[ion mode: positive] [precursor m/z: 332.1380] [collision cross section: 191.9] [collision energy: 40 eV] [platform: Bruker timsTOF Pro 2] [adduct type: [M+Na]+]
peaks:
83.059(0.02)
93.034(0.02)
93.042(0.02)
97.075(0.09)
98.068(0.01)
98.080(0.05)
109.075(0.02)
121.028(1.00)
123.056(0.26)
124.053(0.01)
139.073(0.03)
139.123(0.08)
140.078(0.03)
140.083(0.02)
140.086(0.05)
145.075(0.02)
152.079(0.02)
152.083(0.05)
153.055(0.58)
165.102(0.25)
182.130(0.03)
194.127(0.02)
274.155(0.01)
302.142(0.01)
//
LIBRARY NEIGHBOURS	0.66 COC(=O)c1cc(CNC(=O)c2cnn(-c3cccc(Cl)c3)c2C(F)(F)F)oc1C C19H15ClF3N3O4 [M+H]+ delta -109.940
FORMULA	C18H19N3O2
RDBE	11
SMILES	N#Cc1cc(C(=O)N2CCC(c3ccccc3)C(CO)C2)c[nH]1
